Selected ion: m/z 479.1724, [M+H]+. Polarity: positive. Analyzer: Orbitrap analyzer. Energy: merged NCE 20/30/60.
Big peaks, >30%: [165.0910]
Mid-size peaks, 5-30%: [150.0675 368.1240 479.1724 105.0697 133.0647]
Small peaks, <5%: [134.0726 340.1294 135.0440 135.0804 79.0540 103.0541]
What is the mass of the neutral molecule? 478.1652. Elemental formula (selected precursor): C25H24FN4O5+. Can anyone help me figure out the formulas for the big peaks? 368.1240 C19H18N3O5+, 165.0910 C10H13O2+, 105.0697 C8H9+. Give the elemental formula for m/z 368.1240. C19H18N3O5+. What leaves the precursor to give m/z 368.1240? C6H6FN. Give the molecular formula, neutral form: C25H23FN4O5. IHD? 16. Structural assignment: COc1ccc(CCn2c(=O)c3ncccc3n(CC(=O)Nc3ccc(F)cc3)c2=O)cc1OC.
